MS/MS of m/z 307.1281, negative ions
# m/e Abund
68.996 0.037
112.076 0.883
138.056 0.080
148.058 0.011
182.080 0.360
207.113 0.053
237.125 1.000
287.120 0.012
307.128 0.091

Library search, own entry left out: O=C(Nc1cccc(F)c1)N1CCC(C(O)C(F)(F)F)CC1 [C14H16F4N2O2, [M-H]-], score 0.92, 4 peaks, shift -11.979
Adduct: [M-H]-
Neutral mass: 308.1348
Formulas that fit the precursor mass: C13H19F3N2O3 (+1.9 ppm), C19H20N2S (+2.1 ppm), C8H20ClF3N6O (+4.7 ppm), C8H17F5N6O (-9.8 ppm); 35 CHNOPSFCl formulas within 10 ppm
Elemental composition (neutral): C13H19F3N2O3
Structure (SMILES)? O=C(NC1C2COCC21)N1CCCC(O)(C(F)(F)F)CC1
Compound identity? 4-hydroxy-N-[(1R,5S,6R)-3-oxabicyclo[3.1.0]hexan-6-yl]-4-(trifluoromethyl)azepane-1-carboxamide
Instrument: Bruker timsTOF Pro 2
CE: 20 eV
CCS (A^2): 165.4
